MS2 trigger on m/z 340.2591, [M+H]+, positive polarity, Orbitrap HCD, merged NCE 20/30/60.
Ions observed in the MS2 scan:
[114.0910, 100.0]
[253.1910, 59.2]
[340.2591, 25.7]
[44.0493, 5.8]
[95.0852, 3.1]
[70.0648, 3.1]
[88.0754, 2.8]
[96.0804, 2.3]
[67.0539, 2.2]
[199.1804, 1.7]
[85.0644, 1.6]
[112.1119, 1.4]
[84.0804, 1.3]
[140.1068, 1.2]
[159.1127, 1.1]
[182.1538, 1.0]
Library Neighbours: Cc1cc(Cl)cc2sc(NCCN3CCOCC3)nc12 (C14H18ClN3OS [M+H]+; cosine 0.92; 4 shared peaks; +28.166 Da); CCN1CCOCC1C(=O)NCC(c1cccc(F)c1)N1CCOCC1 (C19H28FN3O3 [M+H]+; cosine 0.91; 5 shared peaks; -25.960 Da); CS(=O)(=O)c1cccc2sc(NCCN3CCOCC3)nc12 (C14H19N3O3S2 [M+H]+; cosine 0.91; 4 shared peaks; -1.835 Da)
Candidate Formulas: C18H33N3O3 (-1.1 ppm), C12H34N7O2P (+2.0 ppm), C11H33N9OS (-3.1 ppm), C11H30FN9O2 (+3.5 ppm); 8 CHNOPSFCl formulas within 5 ppm
Formula: C18H33N3O3
Diagnostic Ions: 70.0648 = pyrrolinium (proline/pyrrolidine immonium)
Smiles: C1CCCC(CNC(=O)CN2CCCC2CO)(N2CCOCC2)C1
